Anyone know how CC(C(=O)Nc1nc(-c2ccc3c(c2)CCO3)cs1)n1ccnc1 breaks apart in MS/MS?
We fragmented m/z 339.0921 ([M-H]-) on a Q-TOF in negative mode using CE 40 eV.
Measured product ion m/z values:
67.0303 21 C3H3N2-
163.0631 100
175.0212 6
190.0334 4 C10H8NOS-
215.0289 4 C11H7N2OS-
216.0350 24 C11H8N2OS-
217.0435 75 C11H9N2OS-
271.0509 3
339.0913 20 C17H15N4O2S-
Ion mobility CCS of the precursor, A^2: 189.2
